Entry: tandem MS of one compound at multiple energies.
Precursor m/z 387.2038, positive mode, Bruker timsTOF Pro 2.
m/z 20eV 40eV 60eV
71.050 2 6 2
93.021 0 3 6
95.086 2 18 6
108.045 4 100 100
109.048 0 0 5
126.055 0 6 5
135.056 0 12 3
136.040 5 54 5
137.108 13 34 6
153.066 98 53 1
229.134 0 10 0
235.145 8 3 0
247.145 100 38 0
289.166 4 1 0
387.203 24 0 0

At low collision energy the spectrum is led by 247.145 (C14H19N2O2+); at high energy, 108.045 (C6H6NO+) takes over.
- Give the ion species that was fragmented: [M+H]+
- Fragment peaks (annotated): 247.145 C14H19N2O2+, 153.066 C7H9N2O2+, 137.108 C8H13N2+, 136.040 C7H6NO2+, 135.056 C7H7N2O+, 108.045 C6H6NO+, 95.086 C7H11+
- Formula: C20H26N4O4
- Give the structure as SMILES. c1cc(OC)cc(C(=O)NC2(c3noc(C4CCCO4)n3)CCCCCC2)n1
